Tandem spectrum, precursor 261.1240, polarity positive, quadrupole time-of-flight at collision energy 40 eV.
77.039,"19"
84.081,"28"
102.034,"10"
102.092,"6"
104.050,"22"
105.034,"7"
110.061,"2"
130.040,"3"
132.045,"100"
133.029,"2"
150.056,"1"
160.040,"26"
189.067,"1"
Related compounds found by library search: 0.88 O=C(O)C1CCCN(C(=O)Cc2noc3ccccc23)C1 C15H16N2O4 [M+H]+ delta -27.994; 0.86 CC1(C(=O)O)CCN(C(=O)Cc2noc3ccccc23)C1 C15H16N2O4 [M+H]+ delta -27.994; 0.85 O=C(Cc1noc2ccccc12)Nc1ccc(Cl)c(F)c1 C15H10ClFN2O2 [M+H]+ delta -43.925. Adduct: [M+H]+. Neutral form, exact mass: 260.1161. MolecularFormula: C14H16N2O3. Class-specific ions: 84.081 = tetrahydropyridinium (piperidine type), 77.039 = phenyl. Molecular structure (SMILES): O=C(Cc1noc2ccccc12)N1CCC(O)CC1.
